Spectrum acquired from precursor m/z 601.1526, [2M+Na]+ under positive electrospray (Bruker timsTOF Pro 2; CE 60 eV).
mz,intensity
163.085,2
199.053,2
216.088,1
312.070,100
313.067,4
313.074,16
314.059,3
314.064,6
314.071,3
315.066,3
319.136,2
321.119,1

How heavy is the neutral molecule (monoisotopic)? 289.0806
Formula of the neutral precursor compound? C12H19NO3S2
Which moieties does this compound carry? alcohol, sulfonamide, thiophene
In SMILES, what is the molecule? Cc1ccc(S(=O)(=O)NCC2CCCCC2O)s1
Which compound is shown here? N-[(2-hydroxycyclohexyl)methyl]-5-methylthiophene-2-sulfonamide
